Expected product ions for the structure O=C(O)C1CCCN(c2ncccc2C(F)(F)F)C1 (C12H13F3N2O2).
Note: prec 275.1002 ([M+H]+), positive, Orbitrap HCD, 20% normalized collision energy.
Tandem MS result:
m/z  相対強度 %  帰属
275.100  100  C12H14F3N2O2+
257.089  45  C12H12F3N2O+
237.083  4  C12H11F2N2O+
229.095  10  C11H12F3N2+
